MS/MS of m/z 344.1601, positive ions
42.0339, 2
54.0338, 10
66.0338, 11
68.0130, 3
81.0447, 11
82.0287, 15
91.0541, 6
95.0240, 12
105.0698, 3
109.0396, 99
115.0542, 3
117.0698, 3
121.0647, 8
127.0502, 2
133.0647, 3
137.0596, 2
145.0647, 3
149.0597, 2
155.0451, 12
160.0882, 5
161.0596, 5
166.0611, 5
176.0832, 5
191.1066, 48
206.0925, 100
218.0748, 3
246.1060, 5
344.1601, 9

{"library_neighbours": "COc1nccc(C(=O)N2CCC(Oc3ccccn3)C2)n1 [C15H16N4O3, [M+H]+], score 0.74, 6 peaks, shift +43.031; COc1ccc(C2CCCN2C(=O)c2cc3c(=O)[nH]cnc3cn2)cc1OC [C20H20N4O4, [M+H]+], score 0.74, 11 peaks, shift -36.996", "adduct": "[M+H]+", "formula": "C18H21N3O4", "precursor_ion": "C18H22N3O4+", "fragments": "206.0925 C10H12N3O2+, 191.1066 C12H15O2+, 109.0396 C5H5N2O+, 95.0240 C4H3N2O+, 82.0287 C4H4NO+", "diagnostic_ions": "91.0541 = benzyl/tropylium", "smiles": "n1c(C(=O)N2CCCC2c2cc(OC)ccc2OC)ccnc1OC", "name": "4-[2-(2,5-dimethoxyphenyl)pyrrolidine-1-carbonyl]-2-methoxypyrimidine", "instrument": "Orbitrap ID-X, MSn scans merged into one pseudo-MS2", "collision_energy": "stepped or merged NCE 15/20/30/40/60"}
